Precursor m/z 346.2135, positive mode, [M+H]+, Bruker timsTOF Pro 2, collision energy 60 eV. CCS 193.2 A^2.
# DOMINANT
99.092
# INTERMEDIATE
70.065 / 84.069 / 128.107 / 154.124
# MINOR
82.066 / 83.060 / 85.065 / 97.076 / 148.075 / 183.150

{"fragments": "154.124 C9H16NO+, 128.107 C7H14NO+, 99.092 C5H11N2+, 84.069 C4H8N2+, 70.065 C4H8N+", "formula": "C19H27N3O3", "rdbe": "8", "name": "1-{4-[2-(3,4-dihydro-2H-1,4-benzoxazin-4-yl)-2-oxoethyl]piperazin-1-yl}pentan-1-one", "smiles": "CCCCC(=O)N1CCN(CC(=O)N2CCOc3ccccc32)CC1"}
